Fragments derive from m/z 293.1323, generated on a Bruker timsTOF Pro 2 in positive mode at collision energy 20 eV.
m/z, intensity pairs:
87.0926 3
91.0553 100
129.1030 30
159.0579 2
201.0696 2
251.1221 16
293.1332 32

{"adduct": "[M+H]+", "neutral_mass": "292.1245", "precursor_ion": "C15H21N2O2S+", "fragments": "251.1221 C13H19N2OS+, 129.1030 C6H13N2O+, 91.0553 C7H7+, 87.0926 C4H11N2+", "neutral_losses": "C2H2O (ketene) to 251.1221", "diagnostic_ions": "91.0553 = benzyl/tropylium", "formula": "C15H20N2O2S", "rdbe": "7", "groups": "amide; thioether; benzene ring; piperazine", "name": "1-(4-acetylpiperazin-1-yl)-2-(benzylsulfanyl)ethan-1-one", "smiles": "CC(=O)N1CCN(C(=O)CSCc2ccccc2)CC1"}
